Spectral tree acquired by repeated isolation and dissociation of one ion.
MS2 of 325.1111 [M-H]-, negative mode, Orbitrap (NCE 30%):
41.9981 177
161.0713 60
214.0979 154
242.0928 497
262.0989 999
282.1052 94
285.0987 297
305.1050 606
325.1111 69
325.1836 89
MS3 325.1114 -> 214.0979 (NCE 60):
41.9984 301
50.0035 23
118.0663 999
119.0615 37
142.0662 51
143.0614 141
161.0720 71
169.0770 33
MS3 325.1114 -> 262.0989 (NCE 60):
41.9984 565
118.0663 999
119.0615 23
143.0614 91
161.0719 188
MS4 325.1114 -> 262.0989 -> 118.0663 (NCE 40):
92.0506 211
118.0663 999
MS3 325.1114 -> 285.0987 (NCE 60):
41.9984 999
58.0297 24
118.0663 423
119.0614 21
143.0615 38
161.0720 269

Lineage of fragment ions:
C14H15F2N4O3- -(C2H3F2NO2)-> C12H12N3O-
C14H15F2N4O3- -(CH2FNO)-> C13H13FN3O2- -(C5H5FN2O2)-> C8H8N-
C14H15F2N4O3- -(F2H2)-> C14H13N4O3-
FORMULA	C14H16F2N4O3
SMILES	NC(CC(F)F)C(=O)Nc1ccc(C2CC(=O)NC(=O)N2)cc1
